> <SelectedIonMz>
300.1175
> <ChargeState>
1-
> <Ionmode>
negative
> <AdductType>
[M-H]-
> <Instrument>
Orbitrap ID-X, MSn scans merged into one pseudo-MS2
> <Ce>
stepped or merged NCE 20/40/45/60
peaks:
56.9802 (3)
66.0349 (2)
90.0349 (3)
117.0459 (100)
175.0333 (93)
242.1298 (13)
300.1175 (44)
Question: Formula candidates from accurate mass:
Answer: C16H19N3OS (-0.4 ppm), C15H21ClFNO2 (+1.0 ppm), C11H19F4N3S (+4.0 ppm), C18H20ClNO (+4.8 ppm), C9H16FN9S (+4.8 ppm); 15 CHNOPSFCl formulas within 5 ppm
Question: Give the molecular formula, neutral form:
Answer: C16H19N3OS
Question: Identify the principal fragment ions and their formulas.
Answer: 175.0333 C9H7N2S-, 90.0349 C6H4N-
Question: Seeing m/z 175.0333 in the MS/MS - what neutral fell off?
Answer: C7H11NO
Question: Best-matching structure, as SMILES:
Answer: O=C(CCC1CCNC1)Nc1ccc(-c2nccs2)cc1
